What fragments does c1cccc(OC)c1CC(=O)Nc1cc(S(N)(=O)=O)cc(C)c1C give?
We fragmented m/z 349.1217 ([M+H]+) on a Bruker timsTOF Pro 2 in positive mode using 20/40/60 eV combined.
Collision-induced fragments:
240.1385=1.00 <C16H18NO+>;121.0650=0.75 <C8H9O+>;225.1152=0.72;210.0918=0.49;91.0546=0.49 <C7H7+>;134.0968=0.48 <C9H12N+>;349.1220=0.25 <C17H21N2O4S+>;268.1330=0.21 <C17H18NO2+>;194.0966=0.18;332.0948=0.16 <C17H18NO4S+>;224.1083=0.13 <C15H14NO+>;182.0967=0.11;209.1056=0.10
CCS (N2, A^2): 187.7
